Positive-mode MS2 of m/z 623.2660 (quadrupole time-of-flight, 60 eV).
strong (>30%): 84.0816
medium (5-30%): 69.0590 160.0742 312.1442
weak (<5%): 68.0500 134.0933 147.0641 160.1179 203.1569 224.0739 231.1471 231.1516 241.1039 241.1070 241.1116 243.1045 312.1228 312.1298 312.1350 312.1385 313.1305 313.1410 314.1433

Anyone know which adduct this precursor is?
[2M+H]+
Which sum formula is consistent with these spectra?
C14H21N3O3S
Does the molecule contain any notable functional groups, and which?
amide, tertiary amine, sulfonamide, benzene ring
Give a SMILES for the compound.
Cc1cc(S(N)(=O)=O)cc(NC(=O)CN(C)C2CC2)c1C
Putative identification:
2-[cyclopropyl(methyl)amino]-N-(2,3-dimethyl-5-sulfamoylphenyl)acetamide
